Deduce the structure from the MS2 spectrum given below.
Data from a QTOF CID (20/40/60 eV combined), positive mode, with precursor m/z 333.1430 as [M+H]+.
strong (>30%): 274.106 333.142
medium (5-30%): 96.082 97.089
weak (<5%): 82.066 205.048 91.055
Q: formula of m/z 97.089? C6H11N+. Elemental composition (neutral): C15H19F3N2O3. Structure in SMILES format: CNC(=O)C1CCCN1CCOc1ccc(OC(F)(F)F)cc1.
